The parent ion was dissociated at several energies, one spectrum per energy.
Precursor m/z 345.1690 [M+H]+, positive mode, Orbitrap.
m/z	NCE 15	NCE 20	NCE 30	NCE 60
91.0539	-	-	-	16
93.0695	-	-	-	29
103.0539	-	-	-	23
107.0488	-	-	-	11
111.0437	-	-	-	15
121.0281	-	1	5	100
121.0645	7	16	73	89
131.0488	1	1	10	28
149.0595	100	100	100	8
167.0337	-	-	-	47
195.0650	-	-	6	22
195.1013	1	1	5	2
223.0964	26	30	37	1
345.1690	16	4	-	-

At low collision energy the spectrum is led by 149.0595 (C9H9O2+); at high energy, 121.0281 (C7H5O2+) takes over.
Product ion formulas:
223.0964 C12H15O4+, 195.0650 C10H11O4+, 149.0595 C9H9O2+, 131.0488 C9H7O+, 121.0645 C8H9O+, 121.0281 C7H5O2+, 107.0488 C7H7O+, 103.0539 C8H7+
Provide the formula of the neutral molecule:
C20H24O5
Predicted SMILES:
CCOc1cc(C(=O)c2ccccc2OCC)c(OCC)cc1OC
